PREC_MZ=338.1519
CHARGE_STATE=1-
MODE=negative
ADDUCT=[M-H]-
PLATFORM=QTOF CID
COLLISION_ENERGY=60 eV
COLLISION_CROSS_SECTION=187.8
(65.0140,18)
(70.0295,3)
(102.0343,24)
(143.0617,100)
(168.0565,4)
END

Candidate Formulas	C10H23FN7O3P (+2.3 ppm), C19H21N3O3 (+2.6 ppm), C13H22N7O2P (+5.7 ppm), C14H30ClN3S2 (+6.5 ppm), C17H20F3N3O (+9.8 ppm); 44 CHNOPSFCl formulas within 10 ppm
Formula	C19H21N3O3
Smiles	COC(=O)C1CC2CC1CC2NC(=O)c1cc(-c2ccccc2)[nH]n1
Name	rac-methyl (1R,2R,4R,5R)-5-(5-phenyl-1H-pyrazole-3-amido)bicyclo[2.2.1]heptane-2-carboxylate
